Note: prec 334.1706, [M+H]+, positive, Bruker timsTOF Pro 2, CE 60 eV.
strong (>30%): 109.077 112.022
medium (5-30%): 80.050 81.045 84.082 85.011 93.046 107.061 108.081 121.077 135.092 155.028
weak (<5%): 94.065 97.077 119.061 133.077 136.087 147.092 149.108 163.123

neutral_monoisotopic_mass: 333.1623
Annotated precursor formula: C16H24N5OS+
Fragmentation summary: 135.092 C8H11N2+; 112.022 C5H6NS+; 109.077 C6H9N2+; 84.082 C5H10N+; 81.045 C4H5N2+
Formula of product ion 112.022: C5H6NS+
What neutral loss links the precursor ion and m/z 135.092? C8H13N3OS
Can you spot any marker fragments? 84.082 = tetrahydropyridinium (piperidine type)
What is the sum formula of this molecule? C16H23N5OS
Index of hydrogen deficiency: 8
Substructures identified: urea, piperidine, pyrazole, thiazole
Write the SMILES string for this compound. CCn1cc(C2CCN(C(=O)NCCc3cscn3)CC2)cn1
